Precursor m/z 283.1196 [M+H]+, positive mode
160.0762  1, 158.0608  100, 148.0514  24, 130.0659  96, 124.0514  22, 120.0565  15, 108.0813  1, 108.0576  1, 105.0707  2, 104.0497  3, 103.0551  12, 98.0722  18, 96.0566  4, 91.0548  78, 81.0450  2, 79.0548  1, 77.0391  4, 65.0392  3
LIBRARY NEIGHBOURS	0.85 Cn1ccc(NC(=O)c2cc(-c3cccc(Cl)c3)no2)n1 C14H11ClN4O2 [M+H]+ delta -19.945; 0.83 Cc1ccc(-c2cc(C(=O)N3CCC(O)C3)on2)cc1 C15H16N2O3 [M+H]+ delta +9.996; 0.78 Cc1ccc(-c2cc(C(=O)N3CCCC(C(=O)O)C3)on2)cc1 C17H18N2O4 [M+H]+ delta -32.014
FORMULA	C15H14N4O2
PRECURSOR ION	C15H15N4O2+
FRAGMENTS	158.0608 C10H8NO+; 130.0659 C9H8N+; 91.0548 C7H7+
SMILES	Cc1ccc(-c2cc(C(=O)Nc3cc(C)n[nH]3)on2)cc1
NAME	N-(3-methyl-1H-pyrazol-5-yl)-3-(4-methylphenyl)-1,2-oxazole-5-carboxamide
INSTRUMENT	Bruker timsTOF Pro 2
COLLISION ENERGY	40 eV
CCS	173.5
